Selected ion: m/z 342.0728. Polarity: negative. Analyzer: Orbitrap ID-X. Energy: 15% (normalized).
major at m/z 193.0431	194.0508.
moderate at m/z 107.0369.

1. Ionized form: [M-H]-
2. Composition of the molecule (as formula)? C17H17N3OS2
3. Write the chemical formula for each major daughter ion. 194.0508 C9H10N2OS-, 193.0431 C9H9N2OS-, 107.0369 C6H5NO-
4. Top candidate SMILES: CCNC(=S)Nc1ccc(OCc2nc3ccccc3s2)cc1
5. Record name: N-[4-(1,3-benzothiazol-2-ylmethoxy)phenyl]-N'-ethylthiourea
